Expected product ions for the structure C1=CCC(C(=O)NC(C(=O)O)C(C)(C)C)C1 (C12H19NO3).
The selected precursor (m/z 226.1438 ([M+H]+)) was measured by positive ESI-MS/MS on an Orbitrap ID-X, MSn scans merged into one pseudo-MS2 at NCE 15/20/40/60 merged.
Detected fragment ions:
strong (>30%): 86.0963 67.0540 180.1382
medium (5-30%): 132.1017 69.0697 226.1437 208.1332 95.0490 41.0386 65.0384 71.0728
weak (<5%): 70.0650 59.0491 56.0494
